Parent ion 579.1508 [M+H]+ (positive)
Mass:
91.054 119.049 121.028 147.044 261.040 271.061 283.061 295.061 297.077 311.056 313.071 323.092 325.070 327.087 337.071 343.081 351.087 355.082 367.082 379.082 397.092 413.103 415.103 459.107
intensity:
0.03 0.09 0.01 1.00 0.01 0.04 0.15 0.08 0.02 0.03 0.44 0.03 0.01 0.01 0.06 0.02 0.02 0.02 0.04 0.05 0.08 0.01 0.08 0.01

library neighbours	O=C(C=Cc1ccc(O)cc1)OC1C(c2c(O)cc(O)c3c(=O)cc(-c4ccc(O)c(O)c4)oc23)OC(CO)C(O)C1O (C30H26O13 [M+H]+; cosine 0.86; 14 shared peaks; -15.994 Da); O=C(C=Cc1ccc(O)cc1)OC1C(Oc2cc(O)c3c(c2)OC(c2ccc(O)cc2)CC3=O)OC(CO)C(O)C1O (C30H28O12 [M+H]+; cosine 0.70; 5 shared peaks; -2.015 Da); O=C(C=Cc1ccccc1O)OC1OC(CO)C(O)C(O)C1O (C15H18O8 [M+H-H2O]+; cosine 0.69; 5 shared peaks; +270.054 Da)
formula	C30H26O12
fragments	313.071 C17H13O6+, 295.061 C17H11O5+, 283.061 C16H11O5+, 147.044 C9H7O2+, 119.049 C8H7O+
diagnostic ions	147.044 = coumaroyl acylium
class	Phenylpropanoids and polyketides / Flavonoids
np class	Shikimates and Phenylpropanoids; Flavonoids; Flavones
smiles	O=C(C=Cc1ccc(O)cc1)OC1C(c2c(O)cc(O)c3c(=O)cc(-c4ccc(O)cc4)oc23)OC(CO)C(O)C1O
name	Vitexin 2''-O-p-coumarate
main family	Fabaceae
instrument	Orbitrap ID-X
collision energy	NCE 45%
